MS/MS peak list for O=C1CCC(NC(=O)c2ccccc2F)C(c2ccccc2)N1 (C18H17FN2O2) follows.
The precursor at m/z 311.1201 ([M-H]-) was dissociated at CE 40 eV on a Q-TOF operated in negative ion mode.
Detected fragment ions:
peak 75.024 / 239
peak 75.027 / 99
peak 95.030 / 1000
peak 132.045 / 22
peak 160.040 / 24
